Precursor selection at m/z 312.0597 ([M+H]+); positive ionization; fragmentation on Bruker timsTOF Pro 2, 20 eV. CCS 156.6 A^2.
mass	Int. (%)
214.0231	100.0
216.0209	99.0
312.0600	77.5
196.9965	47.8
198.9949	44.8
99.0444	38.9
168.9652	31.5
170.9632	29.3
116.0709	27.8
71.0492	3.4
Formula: C14H18BrNO2
Fragments: 214.0231 C9H13BrN+, 196.9965 C9H10Br+, 99.0444 C5H7O2+
Name: N-[1-(2-bromophenyl)propan-2-yl]oxolane-3-carboxamide
Smiles: CC(Cc1ccccc1Br)NC(=O)C1CCOC1
